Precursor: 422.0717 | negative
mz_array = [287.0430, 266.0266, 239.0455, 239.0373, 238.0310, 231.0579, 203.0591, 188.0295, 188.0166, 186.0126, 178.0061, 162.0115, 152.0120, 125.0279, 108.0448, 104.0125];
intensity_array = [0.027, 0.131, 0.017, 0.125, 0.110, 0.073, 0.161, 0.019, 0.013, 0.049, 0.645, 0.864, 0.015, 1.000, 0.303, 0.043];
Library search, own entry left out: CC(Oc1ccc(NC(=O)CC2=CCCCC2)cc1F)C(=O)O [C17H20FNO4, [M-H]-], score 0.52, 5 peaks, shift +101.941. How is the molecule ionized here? [M-H]-. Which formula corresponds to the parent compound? C22H15ClFN3O3. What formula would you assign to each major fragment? 239.0373 C14H8ClN2-, 162.0115 C9H5ClN-, 108.0448 C6H6NO-, 104.0125 C6H2NO-. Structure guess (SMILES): Cc1ccc(C(=O)Nc2ccc(Oc3ccnc4cc(Cl)ccc34)c(F)c2)c(=O)[nH]1. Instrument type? Bruker timsTOF Pro 2. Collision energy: 60 eV. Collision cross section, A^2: 219.5.
